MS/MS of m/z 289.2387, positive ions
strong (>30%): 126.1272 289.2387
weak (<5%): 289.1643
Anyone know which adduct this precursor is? [M+H]+. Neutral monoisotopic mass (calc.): 288.2314. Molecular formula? C17H28N4. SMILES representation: Cc1nc2c(c(NC(C)C3CCN(C)CC3)n1)CCCC2. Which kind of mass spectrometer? Orbitrap ID-X. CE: 20% (normalized).
